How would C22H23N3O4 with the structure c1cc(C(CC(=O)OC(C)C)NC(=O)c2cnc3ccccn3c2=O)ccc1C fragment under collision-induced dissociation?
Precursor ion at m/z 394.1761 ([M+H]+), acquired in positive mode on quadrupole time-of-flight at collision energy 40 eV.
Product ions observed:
190.062 5 C9H8N3O2+
173.035 100 C9H5N2O2+
147.056 7 C8H7N2O+
121.065 33
119.086 25 C9H11+
105.070 21 C8H9+
105.045 11
93.070 5 C7H9+
Ion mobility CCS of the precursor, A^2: 200.8
